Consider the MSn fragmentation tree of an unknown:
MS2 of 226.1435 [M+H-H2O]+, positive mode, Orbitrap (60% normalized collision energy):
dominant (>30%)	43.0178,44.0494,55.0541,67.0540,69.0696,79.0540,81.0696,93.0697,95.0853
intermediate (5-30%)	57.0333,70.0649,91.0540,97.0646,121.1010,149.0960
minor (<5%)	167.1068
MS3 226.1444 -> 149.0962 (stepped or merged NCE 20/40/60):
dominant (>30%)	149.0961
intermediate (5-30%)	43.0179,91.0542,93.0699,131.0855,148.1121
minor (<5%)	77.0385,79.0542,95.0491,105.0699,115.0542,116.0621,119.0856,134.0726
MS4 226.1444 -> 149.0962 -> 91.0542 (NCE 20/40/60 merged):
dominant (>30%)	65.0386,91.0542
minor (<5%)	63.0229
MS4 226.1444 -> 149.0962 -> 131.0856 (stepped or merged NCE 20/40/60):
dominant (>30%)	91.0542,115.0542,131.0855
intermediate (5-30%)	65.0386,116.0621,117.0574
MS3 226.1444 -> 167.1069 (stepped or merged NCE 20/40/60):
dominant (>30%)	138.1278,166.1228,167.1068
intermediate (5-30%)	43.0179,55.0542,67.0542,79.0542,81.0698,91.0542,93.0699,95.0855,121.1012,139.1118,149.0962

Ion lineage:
C12H20NO3+ -(C2H7NO2)-> C10H13O+ -(C3H6O)-> C7H7+
C12H20NO3+ -(C2H7NO2)-> C10H13O+ -(H2O)-> C10H11+
C12H20NO3+ -(C2H5NO)-> C10H15O2+
1. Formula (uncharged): C12H21NO4
2. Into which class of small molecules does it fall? Fatty acids and conjugates
3. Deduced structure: C(CCCC(C)C(=O)O)C(=O)C(C)NC(C)=O
4. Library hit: 8-acetamido-2-methyl-7-oxononanoic acid
